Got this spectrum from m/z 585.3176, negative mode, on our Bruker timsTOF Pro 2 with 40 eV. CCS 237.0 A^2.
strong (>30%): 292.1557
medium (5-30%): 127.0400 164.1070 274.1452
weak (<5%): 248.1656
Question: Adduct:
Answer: [2M-H]-
Question: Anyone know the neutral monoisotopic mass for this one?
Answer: 293.1627
Question: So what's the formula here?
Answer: C16H23NO4
Question: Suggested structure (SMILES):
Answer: CCC(C)Oc1cccc(NC(=O)CC(C)(C)C(=O)O)c1
Question: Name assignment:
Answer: 3-{[3-(butan-2-yloxy)phenyl]carbamoyl}-2,2-dimethylpropanoic acid
